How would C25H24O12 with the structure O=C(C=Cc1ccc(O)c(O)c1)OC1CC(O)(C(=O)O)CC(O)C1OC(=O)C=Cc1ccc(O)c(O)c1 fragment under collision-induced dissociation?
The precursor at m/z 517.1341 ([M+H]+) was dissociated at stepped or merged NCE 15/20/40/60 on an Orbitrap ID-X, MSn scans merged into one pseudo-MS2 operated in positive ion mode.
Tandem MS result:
pk 89.0385 999; pk 163.0390 806; pk 117.0335 354; pk 135.0440 333; pk 145.0284 298
pk 63.0229 190; pk 77.0385 65; pk 79.0541 65; pk 107.0491 55; pk 499.1259 44
pk 319.0818 33; pk 95.0491 24
